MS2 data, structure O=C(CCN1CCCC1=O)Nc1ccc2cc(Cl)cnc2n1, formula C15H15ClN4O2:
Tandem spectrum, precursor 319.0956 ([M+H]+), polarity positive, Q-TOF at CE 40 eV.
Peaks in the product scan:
x <- c(70.066, 98.060, 140.071, 163.006, 180.033, 181.017, 192.033, 234.043)
h <- c(8, 100, 11, 3, 33, 3, 6, 6)
ann <- c("C4H8N+", "C5H8NO+", "C7H10NO2+", "C8H4ClN2+", "C8H7ClN3+", NA, "C9H7ClN3+", "C11H9ClN3O+")
Ion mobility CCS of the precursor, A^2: 171.1
